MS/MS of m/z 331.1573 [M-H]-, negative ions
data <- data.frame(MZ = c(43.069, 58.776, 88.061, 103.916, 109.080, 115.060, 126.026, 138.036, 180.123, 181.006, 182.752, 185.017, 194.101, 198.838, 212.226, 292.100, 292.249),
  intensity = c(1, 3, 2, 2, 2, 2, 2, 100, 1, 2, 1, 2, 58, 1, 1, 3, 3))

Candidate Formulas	C17H21FN4O2 (-0.8 ppm), C16H28O5S (-3.5 ppm), C12H24F4N4S (-3.6 ppm), C17H24N4OS (-7.5 ppm); 42 CHNOPSFCl formulas within 10 ppm
Formula	C17H21FN4O2
Smiles	n1c(C)cc(NC(=O)NC2CC(C)(C)Oc3cc(F)ccc32)n1C
Instrument	Bruker timsTOF Pro 2
Collision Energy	40 eV
Ccs	196.5
